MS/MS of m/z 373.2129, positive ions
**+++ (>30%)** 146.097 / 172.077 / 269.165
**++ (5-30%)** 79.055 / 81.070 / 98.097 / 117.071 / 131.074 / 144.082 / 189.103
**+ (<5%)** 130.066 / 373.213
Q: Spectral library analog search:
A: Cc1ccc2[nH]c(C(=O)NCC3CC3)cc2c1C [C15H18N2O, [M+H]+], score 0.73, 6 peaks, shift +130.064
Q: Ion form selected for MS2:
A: [M+H]+
Q: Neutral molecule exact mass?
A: 372.2049
Q: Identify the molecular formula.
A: C21H28N2O4
Q: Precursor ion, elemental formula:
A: C21H29N2O4+
Q: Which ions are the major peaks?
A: 269.165 C17H21N2O+; 172.077 C11H10NO+; 146.097 C10H12N+; 131.074 C9H9N+; 81.070 C6H9+
Q: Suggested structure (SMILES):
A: CCOC(=O)COC1CCC(NC(=O)c2cc3c(C)c(C)ccc3[nH]2)CC1
Q: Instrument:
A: Bruker timsTOF Pro 2
Q: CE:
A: stepped 20/40/60 eV
Q: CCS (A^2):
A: 199.9
